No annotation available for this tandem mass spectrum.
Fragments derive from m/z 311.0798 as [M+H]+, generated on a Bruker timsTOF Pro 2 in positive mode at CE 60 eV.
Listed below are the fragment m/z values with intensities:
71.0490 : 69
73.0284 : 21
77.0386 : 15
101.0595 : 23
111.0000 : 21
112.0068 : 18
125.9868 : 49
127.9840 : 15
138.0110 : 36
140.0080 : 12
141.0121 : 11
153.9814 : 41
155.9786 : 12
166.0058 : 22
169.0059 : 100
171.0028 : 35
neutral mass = 310.0720
precursor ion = C14H16ClN2O4+
fragments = 125.9868 C6H3ClO+; 111.0000 C6H4Cl+; 101.0595 C5H9O2+; 73.0284 C3H5O2+; 71.0490 C4H7O+
diagnostic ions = 77.0386 = phenyl
formula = C14H15ClN2O4
rdbe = 8
groups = methoxy; benzene ring; aryl chloride
smiles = n1nc(C2(OC)CCOC2)oc1-c1c(Cl)cccc1OC
name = 2-(2-chloro-6-methoxyphenyl)-5-(3-methoxyoxolan-3-yl)-1,3,4-oxadiazole
